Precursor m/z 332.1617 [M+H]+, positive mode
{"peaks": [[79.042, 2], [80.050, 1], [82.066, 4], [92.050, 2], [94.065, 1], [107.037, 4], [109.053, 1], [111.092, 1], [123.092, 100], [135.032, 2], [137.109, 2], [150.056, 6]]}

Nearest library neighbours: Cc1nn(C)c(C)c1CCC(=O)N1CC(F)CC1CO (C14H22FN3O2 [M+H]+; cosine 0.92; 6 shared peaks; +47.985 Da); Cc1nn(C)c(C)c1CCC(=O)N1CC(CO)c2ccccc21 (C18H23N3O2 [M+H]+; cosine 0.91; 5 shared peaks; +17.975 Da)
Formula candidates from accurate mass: C10H18F5N7 (+0.1 ppm), C13H28F2NO2PS (-0.7 ppm), C17H21N3O4 (+3.7 ppm); 44 CHNOPSFCl formulas within 10 ppm
Formula: C17H21N3O4
How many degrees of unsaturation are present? 9
Candidate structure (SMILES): COc1cc(NC(=O)CCc2c(C)nn(C)c2C)ccc1C(=O)O
Instrument: Bruker timsTOF Pro 2
Energy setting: 60 eV
CCS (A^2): 176.0
